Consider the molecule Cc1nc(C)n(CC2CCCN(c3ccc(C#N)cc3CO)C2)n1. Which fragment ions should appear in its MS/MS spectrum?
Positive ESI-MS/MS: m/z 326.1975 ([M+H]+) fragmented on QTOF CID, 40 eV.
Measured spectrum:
(116.0503 m/z, 0.03)
(143.0612 m/z, 0.11)
(145.0768 m/z, 0.06)
(155.0612 m/z, 0.04)
(157.0768 m/z, 0.03)
(161.0717 m/z, 0.03)
(169.0771 m/z, 0.14)
(171.0922 m/z, 0.02)
(175.0873 m/z, 0.04)
(181.0770 m/z, 0.04)
(183.0924 m/z, 0.06)
(195.0924 m/z, 0.07)
(196.1001 m/z, 0.07)
(211.1238 m/z, 1.00)
(229.1346 m/z, 0.03)
CCS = 179.4
